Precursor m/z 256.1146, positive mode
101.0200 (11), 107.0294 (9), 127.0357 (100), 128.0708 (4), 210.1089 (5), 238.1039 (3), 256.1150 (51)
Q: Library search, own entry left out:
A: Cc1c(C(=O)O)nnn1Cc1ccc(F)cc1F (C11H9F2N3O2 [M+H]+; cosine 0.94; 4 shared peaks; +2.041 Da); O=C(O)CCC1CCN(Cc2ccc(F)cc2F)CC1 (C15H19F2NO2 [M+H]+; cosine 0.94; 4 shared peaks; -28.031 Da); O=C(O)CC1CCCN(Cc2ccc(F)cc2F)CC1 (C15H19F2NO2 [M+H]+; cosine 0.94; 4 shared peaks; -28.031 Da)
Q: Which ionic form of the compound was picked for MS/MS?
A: [M+H]+
Q: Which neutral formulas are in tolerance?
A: C13H15F2NO2 (+0.9 ppm), C6H15F2N7S (-1.8 ppm), C9H22NO3PS (+6.0 ppm); 16 CHNOPSFCl formulas within 10 ppm
Q: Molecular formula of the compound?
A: C13H15F2NO2
Q: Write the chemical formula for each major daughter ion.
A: 210.1089 C12H14F2N+, 127.0357 C7H5F2+, 107.0294 C7H4F+
Q: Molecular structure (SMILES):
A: O=C(O)C1CCCN(Cc2cc(F)ccc2F)C1
Q: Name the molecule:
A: 1-[(2,5-difluorophenyl)methyl]piperidine-3-carboxylic acid
Q: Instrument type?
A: Bruker timsTOF Pro 2
Q: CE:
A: stepped 20/40/60 eV
Q: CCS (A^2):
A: 154.2
